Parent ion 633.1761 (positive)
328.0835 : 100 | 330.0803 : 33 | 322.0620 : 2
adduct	[2M+Na]+
formula	C15H16ClN3O2
instrument	Bruker timsTOF Pro 2
collision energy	40 eV
ccs	244.2
